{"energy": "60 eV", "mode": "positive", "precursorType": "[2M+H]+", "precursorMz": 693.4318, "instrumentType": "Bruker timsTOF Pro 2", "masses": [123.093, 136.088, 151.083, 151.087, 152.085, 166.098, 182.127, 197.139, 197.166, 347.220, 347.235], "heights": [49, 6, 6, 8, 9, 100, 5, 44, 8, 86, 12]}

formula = C17H26N6O2
precursor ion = C34H53N12O4+
fragments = 347.220 C17H27N6O2+; 197.139 C9H17N4O+; 166.098 C8H12N3O+; 151.087 C8H11N2O+; 123.093 C7H11N2+
groups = amide; pyrazole
smiles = Cc1n[nH]c(C2CCOC2CN(C)C(=O)Cc2c(C)nn(C)c2C)n1
